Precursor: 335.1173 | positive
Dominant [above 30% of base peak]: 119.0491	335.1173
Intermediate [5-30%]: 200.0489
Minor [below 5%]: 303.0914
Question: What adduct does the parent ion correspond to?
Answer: [M+H]+
Question: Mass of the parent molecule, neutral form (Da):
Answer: 334.1100
Question: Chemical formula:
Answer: C15H18N4O3S
Question: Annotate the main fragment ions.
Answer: 200.0489 C7H10N3O2S+, 119.0491 C8H7O+
Question: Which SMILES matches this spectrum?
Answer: COC(=O)CSc1nnc(CNC(=O)c2cccc(C)c2)n1C
Question: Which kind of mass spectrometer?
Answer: Orbitrap ID-X
Question: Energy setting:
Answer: 20% (normalized)
